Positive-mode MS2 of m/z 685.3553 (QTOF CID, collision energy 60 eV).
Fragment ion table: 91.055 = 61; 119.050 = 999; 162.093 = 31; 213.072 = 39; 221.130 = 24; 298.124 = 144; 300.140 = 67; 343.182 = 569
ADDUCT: [2M+H]+
FORMULA: C20H23FN2O2
RDBE: 10
SMILES: CN(C)Cc1cccc(C(=O)N2CC(O)CC2c2ccc(F)cc2)c1
NAME: 1-{3-[(dimethylamino)methyl]benzoyl}-5-(4-fluorophenyl)pyrrolidin-3-ol
